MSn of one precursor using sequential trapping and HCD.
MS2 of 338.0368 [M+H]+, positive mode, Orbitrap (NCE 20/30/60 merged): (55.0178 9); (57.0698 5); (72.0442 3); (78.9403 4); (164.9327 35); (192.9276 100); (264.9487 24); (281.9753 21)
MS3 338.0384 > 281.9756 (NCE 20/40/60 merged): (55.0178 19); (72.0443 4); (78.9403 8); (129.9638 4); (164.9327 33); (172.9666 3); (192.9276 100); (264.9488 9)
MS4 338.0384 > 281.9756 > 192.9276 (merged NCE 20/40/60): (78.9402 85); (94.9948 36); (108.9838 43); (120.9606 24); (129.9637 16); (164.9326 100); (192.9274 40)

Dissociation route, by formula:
C13H18Cl2NO3S+ -(C4H8)-> C9H10Cl2NO3S+ -(C3H7NO2)-> C6H3Cl2OS+
FORMULA: C13H17Cl2NO3S
SMILES: S(=O)(=O)(CCC(=O)NC(C)(C)C)c1cc(Cl)ccc1Cl
